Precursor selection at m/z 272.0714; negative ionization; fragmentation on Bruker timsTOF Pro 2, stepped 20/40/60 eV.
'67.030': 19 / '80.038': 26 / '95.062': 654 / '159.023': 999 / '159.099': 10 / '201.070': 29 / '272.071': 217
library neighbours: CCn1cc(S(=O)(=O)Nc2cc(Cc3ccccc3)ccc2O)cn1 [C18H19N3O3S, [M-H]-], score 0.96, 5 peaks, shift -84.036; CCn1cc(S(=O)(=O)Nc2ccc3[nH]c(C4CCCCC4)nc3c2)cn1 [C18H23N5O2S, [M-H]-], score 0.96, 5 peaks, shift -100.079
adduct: [M-H]-
formula: C10H15N3O4S
smiles: CCn1cc(S(=O)(=O)N2CCCC2C(=O)O)cn1
